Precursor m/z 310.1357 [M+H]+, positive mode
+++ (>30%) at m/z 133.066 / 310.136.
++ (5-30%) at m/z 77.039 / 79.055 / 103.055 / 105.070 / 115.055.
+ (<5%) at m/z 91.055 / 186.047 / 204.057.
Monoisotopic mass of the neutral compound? 309.1277. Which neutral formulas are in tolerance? C18H16FN3O (+2.2 ppm), C11H24N3O3PS (+2.7 ppm), C16H21FNO2P (-3.1 ppm), C8H17F2N9S (-3.7 ppm), C14H22ClF2NO2 (-7.4 ppm); 33 CHNOPSFCl formulas within 10 ppm. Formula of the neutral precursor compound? C18H16FN3O. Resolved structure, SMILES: CCc1ccccc1C(=O)Nc1c[nH]nc1-c1ccccc1F. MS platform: Bruker timsTOF Pro 2. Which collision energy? 20/40/60 eV combined. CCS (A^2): 176.8.
